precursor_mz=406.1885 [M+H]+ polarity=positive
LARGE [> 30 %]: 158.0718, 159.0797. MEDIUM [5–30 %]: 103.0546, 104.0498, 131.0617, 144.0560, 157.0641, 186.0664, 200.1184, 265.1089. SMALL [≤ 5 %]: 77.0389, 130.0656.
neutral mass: 405.1801
formula: C22H23N5O3
fragments: 265.1089 C15H13N4O+, 200.1184 C12H14N3+, 186.0664 C10H8N3O+, 158.0718 C9H8N3+, 131.0617 C8H7N2+, 104.0498 C7H6N+, 103.0546 C8H7+, 77.0389 C6H5+
diagnostic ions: 77.0389 = phenyl
smiles: CC(C)n1ncc2c(C(=O)N3CC(C(N)=O)Oc4ccccc43)cc(C3CC3)nc21
instrument: Bruker timsTOF Pro 2
collision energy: 60 eV
ccs: 198.5
